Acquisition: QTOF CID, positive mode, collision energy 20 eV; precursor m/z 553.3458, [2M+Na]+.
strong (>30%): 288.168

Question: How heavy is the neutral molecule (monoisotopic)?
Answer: 265.1790
Question: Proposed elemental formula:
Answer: C14H23N3O2
Question: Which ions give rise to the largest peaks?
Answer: 288.168 C14H23N3NaO2+
